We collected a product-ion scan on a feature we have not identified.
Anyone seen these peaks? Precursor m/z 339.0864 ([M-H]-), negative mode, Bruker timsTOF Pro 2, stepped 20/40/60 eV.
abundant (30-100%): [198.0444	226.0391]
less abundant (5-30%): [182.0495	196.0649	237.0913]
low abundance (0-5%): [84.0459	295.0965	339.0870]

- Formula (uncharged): C14H17ClN4O4
- Resolved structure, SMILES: c1(N2CCCC2)ncc(Cl)c(C(=O)N2CCOCC2C(=O)O)n1
- What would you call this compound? 4-[5-chloro-2-(pyrrolidin-1-yl)pyrimidine-4-carbonyl]morpholine-3-carboxylic acid
